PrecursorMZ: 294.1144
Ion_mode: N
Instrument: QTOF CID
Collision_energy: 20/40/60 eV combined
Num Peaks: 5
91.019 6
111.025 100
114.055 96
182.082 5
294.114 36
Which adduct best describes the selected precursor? [M-H]-. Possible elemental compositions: C12H23Cl2N3O (-0.5 ppm), C15H18FNO4 (-1.0 ppm), C15H21NO3S (-8.6 ppm); 27 CHNOPSFCl formulas within 10 ppm. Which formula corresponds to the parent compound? C15H18FNO4. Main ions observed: 182.082 C9H12NO3-; 114.055 C5H8NO2-; 111.025 C6H4FO-; 91.019 C6H3O-. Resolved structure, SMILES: O=C(O)C1CCCN1C(=O)CCCOc1cccc(F)c1.
